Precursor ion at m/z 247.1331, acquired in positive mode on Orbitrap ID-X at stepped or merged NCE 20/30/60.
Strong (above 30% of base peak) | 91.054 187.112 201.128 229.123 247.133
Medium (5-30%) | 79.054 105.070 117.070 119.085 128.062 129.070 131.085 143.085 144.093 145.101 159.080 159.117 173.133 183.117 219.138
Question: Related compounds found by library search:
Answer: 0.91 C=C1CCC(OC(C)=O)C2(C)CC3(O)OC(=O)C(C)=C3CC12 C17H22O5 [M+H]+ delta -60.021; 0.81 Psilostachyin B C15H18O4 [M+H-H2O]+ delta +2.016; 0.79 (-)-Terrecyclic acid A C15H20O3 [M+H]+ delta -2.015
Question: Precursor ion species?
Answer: [M+H-2H2O]+
Question: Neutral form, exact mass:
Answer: 282.1467
Question: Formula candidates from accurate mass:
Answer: C15H22O5 (+0.8 ppm), C10H23ClN4O3 (+3.8 ppm), C16H18N4O (-3.9 ppm), C9H23N4O4P (+4.5 ppm); 11 CHNOPSFCl formulas within 5 ppm
Question: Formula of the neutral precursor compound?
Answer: C15H22O5
Question: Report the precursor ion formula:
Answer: C15H19O3+
Question: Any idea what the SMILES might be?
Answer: C=C1C(=O)OC2C1CCC(C)C(CCC(=O)O)C2(C)O
